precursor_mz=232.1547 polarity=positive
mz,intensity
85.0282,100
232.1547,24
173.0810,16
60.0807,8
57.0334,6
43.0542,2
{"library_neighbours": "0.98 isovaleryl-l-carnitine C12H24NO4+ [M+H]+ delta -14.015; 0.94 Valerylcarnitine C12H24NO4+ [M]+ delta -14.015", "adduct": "[M]+", "formula": "C11H22NO4+", "fragments": "173.0810 C8H13O4+, 85.0282 C4H5O2+, 60.0807 C3H10N+", "diagnostic_ions": "85.0282 = acylcarnitine marker, 60.0807 = protonated trimethylamine", "class": "Fatty Acyls / Fatty acid esters", "groups": "carboxylic acid, ester, quaternary ammonium", "name": "Isobutyryl-L-carnitine", "smiles": "CC(C)C(=O)OC(CC(=O)O)C[N+](C)(C)C", "instrument": "Orbitrap ID-X", "collision_energy": "stepped or merged NCE 20/30/60"}
